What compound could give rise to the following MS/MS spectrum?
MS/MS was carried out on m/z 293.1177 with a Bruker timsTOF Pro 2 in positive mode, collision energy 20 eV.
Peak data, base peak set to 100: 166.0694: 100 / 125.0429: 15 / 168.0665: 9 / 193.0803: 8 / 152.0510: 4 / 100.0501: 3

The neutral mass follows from [M+H]+ as 293.1177 - 1.0073 = 292.1104 Da.
Mass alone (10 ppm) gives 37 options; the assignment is C12H16N6OS, error -0.7 ppm, RDBE 8.
Working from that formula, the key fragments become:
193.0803 C10H13N2S+, loss of C2H4N4O
166.0694 C9H12NS+, loss of C3H5N5O
125.0429 C7H9S+, loss of C5H8N6O
Proposed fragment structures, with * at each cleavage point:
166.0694 *CC1CCCc2sc(C)nc21
Structure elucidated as Cc1nc2c(s1)CCCC2CNC(=O)Cn1cnnn1; its formula is C12H16N6OS.
